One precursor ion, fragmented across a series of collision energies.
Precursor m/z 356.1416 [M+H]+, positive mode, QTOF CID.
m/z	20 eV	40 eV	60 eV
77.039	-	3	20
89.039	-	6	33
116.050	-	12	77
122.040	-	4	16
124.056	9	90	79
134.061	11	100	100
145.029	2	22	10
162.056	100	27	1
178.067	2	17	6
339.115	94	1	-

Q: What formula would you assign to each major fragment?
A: 339.115 C19H16FN2O3+, 178.067 C10H9FNO+, 145.029 C9H5O2+, 134.061 C8H8NO+, 124.056 C7H7FN+, 122.040 C7H5FN+, 116.050 C8H6N+
Q: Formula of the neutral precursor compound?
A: C19H18FN3O3
Q: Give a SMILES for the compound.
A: NC(=O)c1ccccc1CC(=O)NC1CCN(c2ccccc2F)C1=O
